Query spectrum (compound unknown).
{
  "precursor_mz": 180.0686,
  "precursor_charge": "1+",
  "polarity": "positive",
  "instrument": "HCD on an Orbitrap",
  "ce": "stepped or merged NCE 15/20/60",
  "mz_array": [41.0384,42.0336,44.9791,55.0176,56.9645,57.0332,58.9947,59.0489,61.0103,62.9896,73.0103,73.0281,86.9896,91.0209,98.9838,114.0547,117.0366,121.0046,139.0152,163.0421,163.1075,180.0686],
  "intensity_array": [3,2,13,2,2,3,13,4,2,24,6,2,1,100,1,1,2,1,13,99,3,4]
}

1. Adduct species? [M+H]+
2. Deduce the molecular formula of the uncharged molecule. C6H13NO3S
3. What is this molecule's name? Fudosteine
4. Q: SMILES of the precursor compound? NC(CSCCCO)C(=O)O
